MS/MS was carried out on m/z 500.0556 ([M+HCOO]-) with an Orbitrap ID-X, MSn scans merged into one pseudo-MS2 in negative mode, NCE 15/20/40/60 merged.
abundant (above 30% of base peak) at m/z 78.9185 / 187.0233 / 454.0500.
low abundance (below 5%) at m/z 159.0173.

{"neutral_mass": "455.0569", "formula": "C18H17BrF3N5O", "fragments": "454.0500 C18H16BrF3N5O-; 187.0233 C6H2F3N4-; 78.9185 Br-", "neutral_losses": "CH2O2 (formic acid from the adduct) to 454.0500", "smiles": "FC(F)(F)c1nnc2ccc(NCC3(c4cccc(Br)c4)CCOCC3)nn12"}
